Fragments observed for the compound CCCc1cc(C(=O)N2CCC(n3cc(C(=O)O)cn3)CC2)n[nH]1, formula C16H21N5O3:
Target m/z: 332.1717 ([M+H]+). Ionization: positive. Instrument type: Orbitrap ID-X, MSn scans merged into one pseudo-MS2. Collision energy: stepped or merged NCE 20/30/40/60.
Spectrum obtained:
intense (>30%) | 137.071 [C7H9N2O+], 155.081 [C7H11N2O2+], 314.161 [C16H20N5O2+]
moderate (5-30%) | 67.029 [C3H3N2+], 80.037 [C4H4N2+], 84.081 [C5H10N+], 108.032 [C5H4N2O+], 126.042 [C5H6N2O2+], 166.098 [C8H12N3O+], 220.145 [C12H18N3O+], 332.171 [C16H22N5O3+]
faint (<5%) | 54.034 [C3H4N+], 79.029 [C4H3N2+], 95.024 [C4H3N2O+], 178.098 [C9H12N3O+], 218.129 [C12H16N3O+]
